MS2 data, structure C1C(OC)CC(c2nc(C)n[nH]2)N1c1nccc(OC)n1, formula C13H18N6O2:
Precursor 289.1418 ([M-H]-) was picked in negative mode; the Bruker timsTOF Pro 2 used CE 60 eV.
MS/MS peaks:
High | 91.0310 [C5H3N2-], 92.0254 [C4H2N3-], 108.0564 [C5H6N3-], 110.0348 [C4H4N3O-], 118.0393 [C6H4N3-], 120.0554 [C6H6N3-], 147.0659 [C7H7N4-], 172.0642 [C8H6N5-], 188.0938
Mid | 68.0152, 95.0488, 122.0717 [C6H8N3-], 124.0528 [C5H6N3O-], 132.0558 [C7H6N3-], 145.0651, 146.0619
